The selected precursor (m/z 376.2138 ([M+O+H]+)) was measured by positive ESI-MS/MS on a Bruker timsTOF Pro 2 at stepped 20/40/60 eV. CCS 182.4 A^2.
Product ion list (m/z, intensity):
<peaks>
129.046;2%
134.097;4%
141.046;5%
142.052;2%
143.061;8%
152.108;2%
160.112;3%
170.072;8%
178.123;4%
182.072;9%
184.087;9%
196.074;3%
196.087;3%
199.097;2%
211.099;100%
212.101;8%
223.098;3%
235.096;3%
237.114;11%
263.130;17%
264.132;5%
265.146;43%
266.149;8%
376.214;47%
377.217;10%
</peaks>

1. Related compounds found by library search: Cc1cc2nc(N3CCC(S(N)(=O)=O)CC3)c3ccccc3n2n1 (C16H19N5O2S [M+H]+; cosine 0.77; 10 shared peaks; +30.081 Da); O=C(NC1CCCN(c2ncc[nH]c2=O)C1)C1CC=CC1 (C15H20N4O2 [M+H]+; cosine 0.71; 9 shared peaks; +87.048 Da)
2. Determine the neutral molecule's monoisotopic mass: 359.2110
3. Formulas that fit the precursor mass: C19H34FNS2 (-0.2 ppm), C22H25N5 (+1.7 ppm), C18H30FNO5 (+2.2 ppm); 31 CHNOPSFCl formulas within 10 ppm
4. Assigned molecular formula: C22H25N5
5. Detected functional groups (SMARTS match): benzene ring, piperidine, pyrazole, pyrimidine
6. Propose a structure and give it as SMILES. c12cc(C)nn1c1ccccc1c(N1CCC(n3c(C)ccc3C)CC1)n2
